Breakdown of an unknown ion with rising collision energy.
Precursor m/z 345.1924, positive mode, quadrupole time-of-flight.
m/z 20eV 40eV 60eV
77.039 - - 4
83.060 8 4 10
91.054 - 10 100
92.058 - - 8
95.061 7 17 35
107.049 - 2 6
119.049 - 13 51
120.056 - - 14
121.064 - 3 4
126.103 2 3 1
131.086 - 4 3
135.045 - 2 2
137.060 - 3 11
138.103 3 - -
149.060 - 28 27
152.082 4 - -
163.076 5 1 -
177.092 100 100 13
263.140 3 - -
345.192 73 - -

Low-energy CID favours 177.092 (C11H13O2+), whereas high-energy CID favours 91.054 (C7H7+).
{"adduct": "[M+H]+", "fragments": "177.092 C11H13O2+, 149.060 C9H9O2+, 137.060 C8H9O2+, 119.049 C8H7O+, 95.061 C5H7N2+, 91.054 C7H7+, 83.060 C4H7N2+", "formula": "C18H24N4O3", "smiles": "n1cc(CN(C)C(=O)NC(C)c2ccc3c(c2)OCCCO3)cn1C", "name": "1-[1-(3,4-dihydro-2H-1,5-benzodioxepin-7-yl)ethyl]-3-methyl-3-[(1-methyl-1H-pyrazol-4-yl)methyl]urea"}
